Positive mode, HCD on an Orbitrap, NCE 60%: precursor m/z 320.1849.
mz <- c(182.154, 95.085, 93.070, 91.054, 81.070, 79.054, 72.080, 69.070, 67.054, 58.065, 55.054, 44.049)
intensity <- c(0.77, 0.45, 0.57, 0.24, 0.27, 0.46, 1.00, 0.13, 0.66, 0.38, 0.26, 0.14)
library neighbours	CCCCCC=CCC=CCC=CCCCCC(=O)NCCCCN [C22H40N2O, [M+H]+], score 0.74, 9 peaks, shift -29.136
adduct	[M+H]+
neutral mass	319.1784
formula	C18H25NO4
fragments	182.154 C11H20NO+; 93.070 C7H9+; 79.054 C6H7+; 72.080 C4H10N+; 67.054 C5H7+
rdbe	7
groups	carboxylic acid, tertiary amine, benzene ring, piperidine
smiles	O=C(O)c1ccccc1OCCN1CCCC2(CCOCC2)C1
